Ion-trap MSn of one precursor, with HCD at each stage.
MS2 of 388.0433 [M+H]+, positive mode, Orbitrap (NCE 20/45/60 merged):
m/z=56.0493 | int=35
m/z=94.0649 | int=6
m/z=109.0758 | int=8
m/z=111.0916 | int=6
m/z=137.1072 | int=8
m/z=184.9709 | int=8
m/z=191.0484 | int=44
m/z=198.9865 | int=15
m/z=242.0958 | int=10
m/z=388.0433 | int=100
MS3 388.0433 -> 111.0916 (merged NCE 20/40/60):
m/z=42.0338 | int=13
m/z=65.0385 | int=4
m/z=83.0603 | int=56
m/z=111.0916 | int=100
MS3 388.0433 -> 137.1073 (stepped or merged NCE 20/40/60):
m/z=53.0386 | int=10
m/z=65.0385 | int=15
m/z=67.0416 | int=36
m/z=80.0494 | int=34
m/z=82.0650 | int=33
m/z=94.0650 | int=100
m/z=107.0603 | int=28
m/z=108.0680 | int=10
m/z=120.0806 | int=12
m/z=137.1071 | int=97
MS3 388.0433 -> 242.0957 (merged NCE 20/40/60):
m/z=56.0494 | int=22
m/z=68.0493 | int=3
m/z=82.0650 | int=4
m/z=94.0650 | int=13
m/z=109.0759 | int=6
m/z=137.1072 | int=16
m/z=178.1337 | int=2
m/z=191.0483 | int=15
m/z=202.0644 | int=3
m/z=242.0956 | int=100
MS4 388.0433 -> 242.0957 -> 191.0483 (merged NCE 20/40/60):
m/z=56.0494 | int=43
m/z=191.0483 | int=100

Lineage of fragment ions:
C13H19BrN5O2S+ -(C7H8BrN3O2S)-> C6H11N2+
C13H19BrN5O2S+ -(C3H3BrN2)-> C10H16N3O2S+
{"formula": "C13H18BrN5O2S", "smiles": "CCn1cc(S(=O)(=O)N2CC(Cn3cc(Br)cn3)C2)nc1C"}
